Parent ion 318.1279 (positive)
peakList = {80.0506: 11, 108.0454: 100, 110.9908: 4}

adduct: [M+H]+
formula: C16H19N3O2S
precursor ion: C16H20N3O2S+
fragments: 110.9908 C5H3OS+, 108.0454 C6H6NO+, 80.0506 C5H6N+
smiles: Cn1ccc(C(=O)N2CCC(NC(=O)c3ccsc3)CC2)c1
instrument: Bruker timsTOF Pro 2
collision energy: 60 eV
ccs: 178.4
